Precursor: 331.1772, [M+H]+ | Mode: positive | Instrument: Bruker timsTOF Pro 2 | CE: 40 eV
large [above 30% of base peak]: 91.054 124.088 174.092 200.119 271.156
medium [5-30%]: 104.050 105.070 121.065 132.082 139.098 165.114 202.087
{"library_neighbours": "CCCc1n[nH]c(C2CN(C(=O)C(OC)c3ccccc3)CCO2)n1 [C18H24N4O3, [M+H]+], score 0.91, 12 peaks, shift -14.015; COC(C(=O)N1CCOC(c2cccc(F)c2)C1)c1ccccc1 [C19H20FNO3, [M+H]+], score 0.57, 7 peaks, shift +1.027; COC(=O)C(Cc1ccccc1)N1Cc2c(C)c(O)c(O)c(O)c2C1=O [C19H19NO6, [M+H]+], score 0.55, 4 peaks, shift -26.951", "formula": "C17H22N4O3", "diagnostic_ions": "91.054 = benzyl/tropylium", "rdbe": "9", "smiles": "CCc1n[nH]c(C2CN(C(=O)C(OC)c3ccccc3)CCO2)n1", "name": "1-[2-(3-ethyl-1H-1,2,4-triazol-5-yl)morpholin-4-yl]-2-methoxy-2-phenylethan-1-one"}
